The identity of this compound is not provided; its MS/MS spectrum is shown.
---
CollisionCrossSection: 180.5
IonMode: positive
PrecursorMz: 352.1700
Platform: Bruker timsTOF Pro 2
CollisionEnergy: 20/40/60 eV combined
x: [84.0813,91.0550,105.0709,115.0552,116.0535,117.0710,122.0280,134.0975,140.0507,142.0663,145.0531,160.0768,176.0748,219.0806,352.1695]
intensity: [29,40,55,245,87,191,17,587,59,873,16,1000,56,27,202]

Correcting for [M+H]+, the parent compound comes out at 352.1700 - 1.0073 = 351.1627 Da.
Considering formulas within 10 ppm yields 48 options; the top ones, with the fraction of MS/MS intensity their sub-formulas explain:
C17H23ClFN5 +0.3 ppm, 97%
C17H25N3O3S +3.0 ppm, 100%
C15H22FN7S -4.0 ppm, 100%
C18H18FN7 +5.6 ppm, 97%
Fragment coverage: C17H25N3O3S equals C15H22FN7S. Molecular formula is C17H25N3O3S (+3.0 ppm, RDBE 7).
Assign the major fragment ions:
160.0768 C10H10NO+, loss of C7H16N2O2S
142.0663 C10H8N+, loss of C7H18N2O3S
140.0507 C10H6N+, loss of C7H20N2O3S
134.0975 C9H12N+, loss of C8H14N2O3S
117.0710 C9H9+, loss of C8H17N3O3S
116.0535 C5H10NS+, loss of C12H16N2O3
115.0552 C9H7+, loss of C8H19N3O3S
Correct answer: CCS(=O)(=O)N1CCC(NC(=O)N2CCc3ccccc3C2)CC1 with formula C17H25N3O3S
